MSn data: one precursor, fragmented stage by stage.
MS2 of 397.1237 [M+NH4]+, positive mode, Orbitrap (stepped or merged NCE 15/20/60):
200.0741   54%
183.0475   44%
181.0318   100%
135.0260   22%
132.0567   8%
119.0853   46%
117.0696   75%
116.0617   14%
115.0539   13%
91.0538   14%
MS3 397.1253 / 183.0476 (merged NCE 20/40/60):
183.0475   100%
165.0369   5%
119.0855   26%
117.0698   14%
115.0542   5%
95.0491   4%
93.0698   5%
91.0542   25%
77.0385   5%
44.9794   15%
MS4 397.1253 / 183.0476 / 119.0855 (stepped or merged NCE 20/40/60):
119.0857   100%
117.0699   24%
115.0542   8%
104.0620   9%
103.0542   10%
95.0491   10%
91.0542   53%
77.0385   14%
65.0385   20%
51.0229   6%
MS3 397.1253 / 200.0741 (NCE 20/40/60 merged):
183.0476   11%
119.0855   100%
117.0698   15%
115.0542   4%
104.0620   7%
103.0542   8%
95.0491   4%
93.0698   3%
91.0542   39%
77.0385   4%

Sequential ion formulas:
C18H25N2O4S2+, minus C9H14N2O2S gives C9H11O2S+, minus O2S gives C9H11+
C18H25N2O4S2+, minus C9H11NO2S gives C9H14NO2S+
{"formula": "C18H21NO4S2", "smiles": "C(Cc1ccc(C)cc1)S(=O)(=O)NC1CS(=O)(=O)Cc2ccccc21"}
